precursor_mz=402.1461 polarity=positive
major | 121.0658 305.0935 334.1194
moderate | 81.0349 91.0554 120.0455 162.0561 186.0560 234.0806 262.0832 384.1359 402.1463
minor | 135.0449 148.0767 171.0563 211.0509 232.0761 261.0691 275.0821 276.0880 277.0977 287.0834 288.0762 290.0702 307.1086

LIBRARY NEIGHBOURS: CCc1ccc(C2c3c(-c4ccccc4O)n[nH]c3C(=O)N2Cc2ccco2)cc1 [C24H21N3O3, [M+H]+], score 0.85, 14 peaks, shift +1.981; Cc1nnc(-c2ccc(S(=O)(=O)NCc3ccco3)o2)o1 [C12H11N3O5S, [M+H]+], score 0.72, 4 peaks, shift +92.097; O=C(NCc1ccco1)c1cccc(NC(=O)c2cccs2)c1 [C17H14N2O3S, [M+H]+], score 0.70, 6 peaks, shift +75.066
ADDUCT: [M+H]+
FORMULA: C23H19N3O4
FRAGMENTS: 384.1359 C23H18N3O3+, 334.1194 C19H16N3O3+, 305.0935 C18H13N2O3+, 162.0561 C9H8NO2+, 121.0658 C8H9O+, 120.0455 C7H6NO+, 91.0554 C7H7+, 81.0349 C5H5O+
SMILES: COc1cccc(C2c3c(-c4ccccc4O)n[nH]c3C(=O)N2Cc2ccco2)c1
INSTRUMENT: Bruker timsTOF Pro 2
COLLISION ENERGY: stepped 20/40/60 eV
CCS: 194.6
